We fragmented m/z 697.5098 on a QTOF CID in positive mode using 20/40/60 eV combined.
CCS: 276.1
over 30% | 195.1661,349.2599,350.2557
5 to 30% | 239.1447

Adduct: [2M+H]+
Neutral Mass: 348.2525
Formula: C19H32N4O2
